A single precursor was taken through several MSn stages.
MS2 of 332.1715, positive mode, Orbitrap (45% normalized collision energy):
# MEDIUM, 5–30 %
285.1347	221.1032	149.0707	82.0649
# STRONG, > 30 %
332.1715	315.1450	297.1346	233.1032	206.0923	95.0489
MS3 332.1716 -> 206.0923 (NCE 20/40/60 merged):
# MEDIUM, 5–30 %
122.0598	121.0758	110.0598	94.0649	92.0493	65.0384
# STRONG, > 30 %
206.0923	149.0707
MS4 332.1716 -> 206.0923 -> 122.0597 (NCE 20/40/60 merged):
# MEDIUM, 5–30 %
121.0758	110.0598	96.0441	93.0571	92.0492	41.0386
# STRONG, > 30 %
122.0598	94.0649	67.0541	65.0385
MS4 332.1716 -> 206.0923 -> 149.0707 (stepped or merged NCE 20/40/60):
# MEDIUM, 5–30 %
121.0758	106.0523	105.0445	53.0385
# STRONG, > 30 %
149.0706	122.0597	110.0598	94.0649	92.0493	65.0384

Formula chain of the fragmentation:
C16H22N5O3+ -(C6H10N2O)-> C10H12N3O2+ -(C2H3NO)-> C8H9N2O+
1. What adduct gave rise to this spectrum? [M+H]+
2. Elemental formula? C16H21N5O3
3. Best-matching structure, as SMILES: n1cc(C)c(N2CCC(C(N)=O)CC2)c2c(=O)n(C)c(=O)n(C)c12
